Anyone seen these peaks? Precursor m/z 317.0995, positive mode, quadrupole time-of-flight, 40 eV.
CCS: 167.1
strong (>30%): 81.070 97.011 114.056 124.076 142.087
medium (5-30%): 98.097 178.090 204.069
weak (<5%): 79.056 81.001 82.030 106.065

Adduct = [M+H]+
Candidate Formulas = C11H20ClF2N2O2P (+1.0 ppm), C13H20N2O3S2 (+2.2 ppm), C10H13FN6O5 (-2.9 ppm); 63 CHNOPSFCl formulas within 10 ppm
Formula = C13H20N2O3S2
Precursor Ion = C13H21N2O3S2+
Groups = sulfone; urea; thiophene
Smiles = CS(=O)(=O)C1CCCN(C(=O)NCc2cccs2)CC1
Name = 4-methanesulfonyl-N-[(thiophen-2-yl)methyl]azepane-1-carboxamide
